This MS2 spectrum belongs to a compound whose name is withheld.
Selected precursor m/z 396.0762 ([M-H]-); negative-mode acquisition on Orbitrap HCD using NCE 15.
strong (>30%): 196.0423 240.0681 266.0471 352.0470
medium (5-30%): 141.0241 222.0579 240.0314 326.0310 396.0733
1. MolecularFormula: C17H19NO8S
2. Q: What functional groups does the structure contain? ester; lactam; alcohol; thioether
3. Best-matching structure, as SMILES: Cc1oc(=O)oc1COC(=O)C1=C(C2CCCO2)SC2C(C(C)O)C(=O)N12
